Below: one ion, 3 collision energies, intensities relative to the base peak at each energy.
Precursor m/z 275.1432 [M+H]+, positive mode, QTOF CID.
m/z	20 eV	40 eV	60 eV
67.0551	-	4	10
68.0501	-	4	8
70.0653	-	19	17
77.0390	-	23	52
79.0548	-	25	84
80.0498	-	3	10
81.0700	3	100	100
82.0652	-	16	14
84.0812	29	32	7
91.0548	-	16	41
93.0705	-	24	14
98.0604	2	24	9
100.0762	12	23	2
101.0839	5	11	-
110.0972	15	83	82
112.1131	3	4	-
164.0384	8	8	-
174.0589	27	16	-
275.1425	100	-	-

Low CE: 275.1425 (C12H23N2O3S+) most intense. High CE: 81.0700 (C6H9+) most intense.
Q: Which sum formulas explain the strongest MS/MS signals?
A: 174.0589 C7H12NO2S+, 110.0972 C7H12N+, 101.0839 C5H11NO+, 100.0762 C5H10NO+, 98.0604 C5H8NO+, 93.0705 C7H9+, 91.0548 C7H7+, 84.0812 C5H10N+
Q: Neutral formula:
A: C12H22N2O3S
Q: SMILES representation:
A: C12CCCC1CN(S(=O)(=O)N1CCOC(C)C1)C2
Q: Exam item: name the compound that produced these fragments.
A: 2-methyl-4-{octahydrocyclopenta[c]pyrrole-2-sulfonyl}morpholine
